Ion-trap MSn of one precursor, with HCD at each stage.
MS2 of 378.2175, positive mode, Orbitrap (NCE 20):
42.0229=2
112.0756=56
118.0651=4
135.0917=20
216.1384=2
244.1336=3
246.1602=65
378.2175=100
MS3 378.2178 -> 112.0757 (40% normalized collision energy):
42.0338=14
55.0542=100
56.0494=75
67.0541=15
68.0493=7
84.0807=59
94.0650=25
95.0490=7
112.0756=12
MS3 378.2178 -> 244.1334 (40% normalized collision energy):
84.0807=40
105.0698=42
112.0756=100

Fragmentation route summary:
C23H28N3O2+ -(C17H18N2O)-> C6H10NO+
C23H28N3O2+ -(C8H10N2)-> C15H18NO2+
adduct	[M+H]+
formula	C23H27N3O2
smiles	c1ncccc1C1CC1NC(=O)C1CCN(C(=O)CCc2ccccc2)CC1
